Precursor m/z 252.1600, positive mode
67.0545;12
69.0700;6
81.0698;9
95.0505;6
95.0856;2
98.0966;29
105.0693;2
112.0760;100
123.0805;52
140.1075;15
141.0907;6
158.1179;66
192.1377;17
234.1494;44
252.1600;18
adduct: [M+H]+
formula: C14H21NO3
smiles: O=C(O)CC1(NC(=O)C2CC=CC2)CCCCC1
instrument: Bruker timsTOF Pro 2
collision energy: 20 eV
ccs: 155.5
